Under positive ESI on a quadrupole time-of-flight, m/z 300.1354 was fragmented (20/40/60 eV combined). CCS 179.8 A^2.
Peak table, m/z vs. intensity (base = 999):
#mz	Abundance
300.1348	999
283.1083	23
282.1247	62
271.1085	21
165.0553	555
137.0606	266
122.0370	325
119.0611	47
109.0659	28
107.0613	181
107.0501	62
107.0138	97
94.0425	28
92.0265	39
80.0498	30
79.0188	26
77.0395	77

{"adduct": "[M+H]+", "formula": "C16H17N3O3", "fragments": "165.0553 C9H9O3+, 137.0606 C8H9O2+, 107.0613 C6H7N2+, 107.0501 C7H7O+, 77.0395 C6H5+", "groups": "amide, methoxy, benzene ring, pyrimidine", "smiles": "COc1cc(OC)cc(C(=O)N2CCc3ncncc3C2)c1"}
